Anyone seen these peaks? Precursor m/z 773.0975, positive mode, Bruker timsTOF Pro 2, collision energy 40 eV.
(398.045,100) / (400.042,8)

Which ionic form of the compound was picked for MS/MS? [2M+Na]+. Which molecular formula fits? C15H18ClNO6S.
